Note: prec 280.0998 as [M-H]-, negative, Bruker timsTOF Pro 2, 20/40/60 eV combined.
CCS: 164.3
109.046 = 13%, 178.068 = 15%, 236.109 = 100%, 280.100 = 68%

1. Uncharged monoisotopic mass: 281.1063
2. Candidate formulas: C11H17F2NO5 (-1.4 ppm), C14H16FNO4 (+2.6 ppm), C17H15NO3 (+6.7 ppm), C12H16ClN5O (+9.7 ppm); 25 CHNOPSFCl formulas within 10 ppm
3. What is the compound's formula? C14H16FNO4
4. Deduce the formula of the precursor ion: C14H15FNO4-
5. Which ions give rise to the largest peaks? 236.109 C13H15FNO2-; 178.068 C10H9FNO-; 109.046 C7H6F-
6. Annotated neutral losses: CO2 (carbon dioxide) to 236.109
7. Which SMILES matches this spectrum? Cc1cc(C(=O)N2CCOCC2CC(=O)O)ccc1F
8. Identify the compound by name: 2-[4-(4-fluoro-3-methylbenzoyl)morpholin-3-yl]acetic acid
